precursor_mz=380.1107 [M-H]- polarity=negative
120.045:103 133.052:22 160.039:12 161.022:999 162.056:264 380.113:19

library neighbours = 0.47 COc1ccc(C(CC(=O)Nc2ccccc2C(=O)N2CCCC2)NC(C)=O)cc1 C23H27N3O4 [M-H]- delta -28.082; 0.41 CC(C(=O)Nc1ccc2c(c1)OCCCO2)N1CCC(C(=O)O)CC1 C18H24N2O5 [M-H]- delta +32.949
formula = C19H18F3NO4
fragments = 162.056 C9H8NO2-; 161.022 C7H4F3O-; 120.045 C7H6NO-
rdbe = 10
smiles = O=C1CCc2ccc(OCC(O)COc3ccccc3C(F)(F)F)cc2N1
instrument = Bruker timsTOF Pro 2
collision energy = stepped 20/40/60 eV
ccs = 181.5
